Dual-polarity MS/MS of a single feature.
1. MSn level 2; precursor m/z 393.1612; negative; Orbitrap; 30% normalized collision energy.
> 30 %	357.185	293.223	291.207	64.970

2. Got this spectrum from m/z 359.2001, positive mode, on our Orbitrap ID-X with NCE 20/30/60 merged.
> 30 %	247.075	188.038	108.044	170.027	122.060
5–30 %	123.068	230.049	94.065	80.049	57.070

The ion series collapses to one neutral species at 358.1918 from 393.1612 as [M+Cl]-; 358.1928 from 359.2001 as [M+H]+.
MolecularFormula: C17H30N2O4S. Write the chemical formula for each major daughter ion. from the [M+H]+ precursor, 247.075 C9H15N2O4S+, 188.038 C7H10NO3S+, 170.027 C7H8NO2S+, 122.060 C7H8NO+, 108.044 C6H6NO+. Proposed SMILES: CC(=O)N1CC2(C1)C(C(=O)NC(C)(C)CC(C)(C)C)CCS2(=O)=O. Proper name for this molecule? 2-acetyl-5,5-dioxo-N-(2,4,4-trimethylpentan-2-yl)-5lambda6-thia-2-azaspiro[3.4]octane-8-carboxamide.
